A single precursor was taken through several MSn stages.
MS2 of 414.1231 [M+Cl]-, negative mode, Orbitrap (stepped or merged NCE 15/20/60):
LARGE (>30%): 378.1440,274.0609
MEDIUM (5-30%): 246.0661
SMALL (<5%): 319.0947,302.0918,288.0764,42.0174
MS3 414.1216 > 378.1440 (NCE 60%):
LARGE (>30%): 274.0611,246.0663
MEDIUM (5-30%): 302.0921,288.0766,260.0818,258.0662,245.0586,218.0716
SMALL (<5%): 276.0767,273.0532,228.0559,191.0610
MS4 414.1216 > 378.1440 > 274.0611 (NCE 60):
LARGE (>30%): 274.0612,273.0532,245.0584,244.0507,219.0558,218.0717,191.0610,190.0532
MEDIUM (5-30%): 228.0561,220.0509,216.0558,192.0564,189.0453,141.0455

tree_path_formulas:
C21H21ClN3O4- -(ClH)-> C21H20N3O4- -(C5H12O2)-> C16H8N3O2-
Q: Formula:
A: C21H21N3O4
Q: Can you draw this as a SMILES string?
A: C#Cc1cccc(Nc2ncnc3cc(OCCOC)c(OCCO)cc23)c1
